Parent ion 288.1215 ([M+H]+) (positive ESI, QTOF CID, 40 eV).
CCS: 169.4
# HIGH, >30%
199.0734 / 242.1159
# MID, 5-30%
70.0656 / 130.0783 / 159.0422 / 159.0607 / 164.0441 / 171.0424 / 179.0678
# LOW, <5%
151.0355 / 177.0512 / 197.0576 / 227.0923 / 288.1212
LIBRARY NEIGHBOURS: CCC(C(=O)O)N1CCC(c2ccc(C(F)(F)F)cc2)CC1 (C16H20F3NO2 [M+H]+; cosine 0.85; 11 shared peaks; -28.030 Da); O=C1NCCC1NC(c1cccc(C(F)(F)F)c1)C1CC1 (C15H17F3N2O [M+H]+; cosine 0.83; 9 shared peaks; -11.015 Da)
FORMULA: C14H16F3NO2
RDBE: 6
GROUPS: carboxylic acid; tertiary amine; benzene ring; piperidine; trifluoromethyl
SMILES: O=C(O)CN1CCC(c2ccc(C(F)(F)F)cc2)CC1
NAME: 2-{4-[4-(trifluoromethyl)phenyl]piperidin-1-yl}acetic acid
